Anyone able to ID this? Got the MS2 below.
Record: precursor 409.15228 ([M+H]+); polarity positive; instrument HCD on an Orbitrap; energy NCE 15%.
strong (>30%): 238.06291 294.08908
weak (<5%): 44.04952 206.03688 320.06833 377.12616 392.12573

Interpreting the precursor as [M+H]+ gives M = 409.15228 - 1.0073, i.e. 408.1450 Da.
Even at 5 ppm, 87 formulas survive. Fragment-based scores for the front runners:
C19H25N2O6P 0.0 ppm, 100%
C20H25ClN2O5 -0.5 ppm, 100%
C18H21FN4O6 +1.2 ppm, 100%
C15H22F2N4O7 -1.6 ppm, 100%
C14H20N10O3S +2.3 ppm, 100%
Same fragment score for C20H25ClN2O5 and C19H25N2O6P; reported formula C20H25ClN2O5 (error -0.5 ppm, RDBE 9).
Interpreting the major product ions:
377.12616 C19H22ClN2O4+, loss of methanol (CH4O)
294.08908 C15H17ClNO3+, loss of C5H9NO2
238.06291 C12H13ClNO2+, loss of C8H13NO3
Cleaved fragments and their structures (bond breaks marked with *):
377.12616 *C(=O)C1=C(C)NC(COCCN)=C(C(=O)OCC)C1c1ccccc1Cl
294.08908 *C(COCCN)=C(C(=O)OCC)C(*)c1ccccc1Cl
238.06291 *NC(C)=C(C(=O)OC)C(*)c1ccccc1Cl
Based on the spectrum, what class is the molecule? Organoheterocyclic compounds > Pyridines and derivatives > Hydropyridines
Best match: Levamlodipine (C20H25ClN2O5), SMILES CCOC(=O)C1=C(COCCN)NC(C)=C(C(=O)OC)C1c1ccccc1Cl
